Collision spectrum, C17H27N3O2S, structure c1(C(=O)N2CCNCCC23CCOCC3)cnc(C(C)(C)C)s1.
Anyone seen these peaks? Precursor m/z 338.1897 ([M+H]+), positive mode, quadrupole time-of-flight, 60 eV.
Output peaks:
{"data": [[79.055,0.22],[81.071,0.18],[83.991,1.00],[140.054,0.83],[168.049,0.42],[181.045,0.19],[196.067,0.45],[211.091,0.47]]}
CCS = 184.6
